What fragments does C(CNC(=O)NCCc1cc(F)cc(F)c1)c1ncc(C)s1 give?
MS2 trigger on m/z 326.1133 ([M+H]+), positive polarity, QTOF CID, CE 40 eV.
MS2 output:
73.011 (0.12) / 113.030 (0.04) / 114.037 (0.34) / 126.038 (1.00) / 128.034 (0.05) / 141.051 (0.07) / 143.064 (0.09) / 169.043 (0.77) / 171.039 (0.04)
